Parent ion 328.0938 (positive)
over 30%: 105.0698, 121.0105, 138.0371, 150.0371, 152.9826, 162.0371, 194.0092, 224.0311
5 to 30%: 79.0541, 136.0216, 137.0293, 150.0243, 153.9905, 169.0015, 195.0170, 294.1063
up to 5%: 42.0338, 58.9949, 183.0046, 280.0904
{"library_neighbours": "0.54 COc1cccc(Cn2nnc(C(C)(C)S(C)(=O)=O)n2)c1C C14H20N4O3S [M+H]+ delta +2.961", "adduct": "[M+H]+", "formula": "C17H17N3S2", "smiles": "Cc1nc(C)c(-c2ccc(SCc3ccccc3C)nn2)s1", "instrument": "Orbitrap ID-X", "collision_energy": "60% (normalized)"}
